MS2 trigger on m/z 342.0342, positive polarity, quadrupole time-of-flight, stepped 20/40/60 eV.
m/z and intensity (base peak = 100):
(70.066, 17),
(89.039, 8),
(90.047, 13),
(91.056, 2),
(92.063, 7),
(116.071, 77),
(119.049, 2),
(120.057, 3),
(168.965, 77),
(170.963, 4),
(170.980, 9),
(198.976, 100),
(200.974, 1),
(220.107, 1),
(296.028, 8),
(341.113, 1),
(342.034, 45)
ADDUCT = [M+H]+
FORMULA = C14H16BrNO4
SMILES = COc1ccc(Br)cc1CC(=O)N1CCCC1C(=O)O
NAME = (2R)-1-[2-(5-bromo-2-methoxyphenyl)acetyl]pyrrolidine-2-carboxylic acid
